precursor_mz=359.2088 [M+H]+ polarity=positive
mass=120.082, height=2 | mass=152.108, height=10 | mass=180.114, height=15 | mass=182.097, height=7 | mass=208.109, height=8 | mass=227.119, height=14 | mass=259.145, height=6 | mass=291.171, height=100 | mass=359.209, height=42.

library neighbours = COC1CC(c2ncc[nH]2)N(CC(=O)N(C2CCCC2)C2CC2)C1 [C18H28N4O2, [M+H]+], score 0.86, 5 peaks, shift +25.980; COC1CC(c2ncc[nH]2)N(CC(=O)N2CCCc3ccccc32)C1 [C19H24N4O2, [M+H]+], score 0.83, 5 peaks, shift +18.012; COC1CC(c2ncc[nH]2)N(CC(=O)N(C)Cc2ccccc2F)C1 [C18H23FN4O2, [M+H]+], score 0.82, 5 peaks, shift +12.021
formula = C19H26N4O3
smiles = COCc1ccccc1CNC(=O)CN1CC(OC)CC1c1ncc[nH]1
instrument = Bruker timsTOF Pro 2
collision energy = 20 eV
ccs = 188.1
